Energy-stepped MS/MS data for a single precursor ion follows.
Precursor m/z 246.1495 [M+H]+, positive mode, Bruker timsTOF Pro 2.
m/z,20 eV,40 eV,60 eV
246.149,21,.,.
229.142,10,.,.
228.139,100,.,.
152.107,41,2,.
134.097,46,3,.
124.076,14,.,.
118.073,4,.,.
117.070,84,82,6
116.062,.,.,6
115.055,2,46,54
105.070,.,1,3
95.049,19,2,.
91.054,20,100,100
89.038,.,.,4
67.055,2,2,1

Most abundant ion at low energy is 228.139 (C15H18NO+); at high energy it is 91.054 (C7H7+).
1. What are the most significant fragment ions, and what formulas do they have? 228.139 C15H18NO+; 152.107 C9H14NO+; 134.097 C9H12N+; 124.076 C7H10NO+; 117.070 C9H9+; 115.055 C9H7+; 95.049 C6H7O+; 91.054 C7H7+
2. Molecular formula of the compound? C15H19NO2
3. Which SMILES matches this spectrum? O=C(NCC(CO)c1ccccc1)C1CC=CC1
